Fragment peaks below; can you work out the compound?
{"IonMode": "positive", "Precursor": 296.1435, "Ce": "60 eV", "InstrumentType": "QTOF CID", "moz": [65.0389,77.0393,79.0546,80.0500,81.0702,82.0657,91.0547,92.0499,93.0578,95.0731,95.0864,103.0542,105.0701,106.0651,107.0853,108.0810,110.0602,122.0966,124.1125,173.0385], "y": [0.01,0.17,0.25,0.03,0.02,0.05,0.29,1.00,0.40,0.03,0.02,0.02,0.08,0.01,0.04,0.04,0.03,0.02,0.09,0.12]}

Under [M+H]+, neutral M equals 296.1435 - 1.0073 = 295.1362 Da.
22 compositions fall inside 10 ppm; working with C14H21N3O2S (+2.6 ppm; RDBE 6).
Can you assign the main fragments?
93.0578 C6H7N+, loss of C8H15N2O2S
92.0499 C6H6N+, loss of C8H16N2O2S
91.0547 C7H7+, loss of C7H15N3O2S
79.0546 C6H7+, loss of C8H15N3O2S
77.0393 C6H5+, loss of C8H17N3O2S
Annotation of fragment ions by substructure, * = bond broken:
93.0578 *c1ccc(C)nc1
92.0499 *c1ccc(C)nc1
Name: 1-{2-[(6-methylpyridin-3-yl)sulfonyl]-2-azabicyclo[2.2.2]octan-1-yl}methanamine; Formula: C14H21N3O2S; SMILES: Cc1ccc(S(=O)(=O)N2CC3CCC2(CN)CC3)cn1
